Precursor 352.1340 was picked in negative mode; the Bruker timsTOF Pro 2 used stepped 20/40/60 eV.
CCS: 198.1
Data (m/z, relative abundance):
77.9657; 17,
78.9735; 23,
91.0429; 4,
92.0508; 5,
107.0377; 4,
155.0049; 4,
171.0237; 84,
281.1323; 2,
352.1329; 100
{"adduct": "[M-H]-", "formula": "C16H23N3O4S", "smiles": "CCC1CCCC(NC(=O)C(=O)Nc2ccc(S(N)(=O)=O)cc2)C1"}
